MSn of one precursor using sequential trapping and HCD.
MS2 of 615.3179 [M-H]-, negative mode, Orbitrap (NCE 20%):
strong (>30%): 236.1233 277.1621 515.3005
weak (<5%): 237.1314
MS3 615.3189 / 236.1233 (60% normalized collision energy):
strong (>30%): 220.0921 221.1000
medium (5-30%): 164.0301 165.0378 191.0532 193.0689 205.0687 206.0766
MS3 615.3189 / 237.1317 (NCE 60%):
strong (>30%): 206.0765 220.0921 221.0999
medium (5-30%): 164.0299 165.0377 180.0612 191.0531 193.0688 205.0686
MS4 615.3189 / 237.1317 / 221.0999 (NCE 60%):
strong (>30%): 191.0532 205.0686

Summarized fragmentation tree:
C35H51O5S2-, minus C21H31O4S gives C14H20OS-
C35H51O5S2-, minus C21H30O4S gives C14H21OS-, minus CH4 gives C13H17OS-
1. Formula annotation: C35H52O5S2
2. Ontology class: Phenol esters
3. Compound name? Succinobucol
4. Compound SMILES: CC(C)(Sc1cc(C(C)(C)C)c(O)c(C(C)(C)C)c1)Sc1cc(C(C)(C)C)c(OC(=O)CCC(=O)O)c(C(C)(C)C)c1
